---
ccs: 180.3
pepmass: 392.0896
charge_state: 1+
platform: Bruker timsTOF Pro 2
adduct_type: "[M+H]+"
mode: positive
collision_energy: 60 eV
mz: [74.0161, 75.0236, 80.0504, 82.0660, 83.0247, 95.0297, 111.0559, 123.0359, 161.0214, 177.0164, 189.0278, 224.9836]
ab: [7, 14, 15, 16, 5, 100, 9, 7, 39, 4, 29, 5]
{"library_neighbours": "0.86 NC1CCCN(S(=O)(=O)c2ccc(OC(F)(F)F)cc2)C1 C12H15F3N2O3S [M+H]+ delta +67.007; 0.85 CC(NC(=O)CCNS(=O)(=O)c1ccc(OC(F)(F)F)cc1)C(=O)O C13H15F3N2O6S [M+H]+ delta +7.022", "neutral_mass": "391.0814", "candidate_formulas": "C10H11F6N7O3 (-1.1 ppm), C14H19Cl2N5O4 (+2.3 ppm), C15H16F3N3O4S (+2.5 ppm), C11H19F2N3O8S (-9.6 ppm); 166 CHNOPSFCl formulas within 10 ppm", "formula": "C15H16F3N3O4S", "fragments": "224.9836 C7H4F3O3S+; 161.0214 C7H4F3O+; 82.0660 C5H8N+", "rdbe": "8", "smiles": "Cc1noc(C2CCCN(S(=O)(=O)c3ccc(OC(F)(F)F)cc3)C2)n1"}
